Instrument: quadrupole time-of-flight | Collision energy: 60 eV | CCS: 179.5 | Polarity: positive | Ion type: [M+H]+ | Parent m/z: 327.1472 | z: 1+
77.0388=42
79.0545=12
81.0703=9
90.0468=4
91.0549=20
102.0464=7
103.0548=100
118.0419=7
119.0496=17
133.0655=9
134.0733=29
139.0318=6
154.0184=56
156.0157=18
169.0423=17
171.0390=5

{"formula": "C16H23ClN2O3", "fragments": "169.0423 C9H10ClO+; 154.0184 C8H7ClO+; 133.0655 C9H9O+; 119.0496 C8H7O+; 103.0548 C8H7+; 91.0549 C7H7+; 79.0545 C6H7+; 77.0388 C6H5+", "name": "3-[2-(5-chloro-2-methoxyphenyl)ethyl]-1-(4-hydroxycyclohexyl)urea", "smiles": "COc1ccc(Cl)cc1CCNC(=O)NC1CCC(O)CC1"}
